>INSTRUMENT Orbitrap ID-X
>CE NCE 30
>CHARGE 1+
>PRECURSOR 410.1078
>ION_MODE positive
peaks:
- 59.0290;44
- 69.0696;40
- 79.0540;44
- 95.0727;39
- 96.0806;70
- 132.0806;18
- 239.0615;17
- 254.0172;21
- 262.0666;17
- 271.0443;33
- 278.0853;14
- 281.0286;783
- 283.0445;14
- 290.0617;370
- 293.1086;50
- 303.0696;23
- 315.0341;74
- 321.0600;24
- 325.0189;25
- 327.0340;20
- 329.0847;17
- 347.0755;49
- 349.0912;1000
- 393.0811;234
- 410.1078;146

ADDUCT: [M+H]+
NEUTRAL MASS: 409.1005
FORMULA: C19H18ClF2N3O3
FRAGMENTS: 393.0811 C19H16ClF2N2O3+; 349.0912 C18H16ClF2N2O+; 281.0286 C13H8ClF2N2O+
CLASS: Quinolines and derivatives / Quinoline carboxylic acids
SMILES: NC1CN(c2c(F)cc3c(=O)c(C(=O)O)cn(C4CC4F)c3c2Cl)CC12CC2
NAME: Sitafloxacin
